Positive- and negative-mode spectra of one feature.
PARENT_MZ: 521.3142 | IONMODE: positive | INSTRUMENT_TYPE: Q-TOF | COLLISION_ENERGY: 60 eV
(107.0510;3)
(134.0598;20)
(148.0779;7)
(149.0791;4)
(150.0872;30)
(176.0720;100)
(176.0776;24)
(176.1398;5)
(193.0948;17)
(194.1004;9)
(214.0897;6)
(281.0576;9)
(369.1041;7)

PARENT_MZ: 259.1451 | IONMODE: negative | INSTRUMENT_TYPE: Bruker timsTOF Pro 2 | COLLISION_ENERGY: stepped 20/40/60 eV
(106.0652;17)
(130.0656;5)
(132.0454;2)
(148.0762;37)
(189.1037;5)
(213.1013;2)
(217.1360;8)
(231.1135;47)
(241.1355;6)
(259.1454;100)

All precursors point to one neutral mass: 260.1535 from 521.3142 as [2M+H]+, 260.1524 from 259.1451 as [M-H]-.
1. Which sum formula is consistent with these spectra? C15H20N2O2
2. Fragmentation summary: from the [2M+H]+ precursor, 214.0897 C13H12NO2+, 176.0720 C10H10NO2+, 148.0779 C9H10NO+
3. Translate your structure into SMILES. CC(=O)Nc1cccc(C(=O)NC2(C)CCC2)c1C
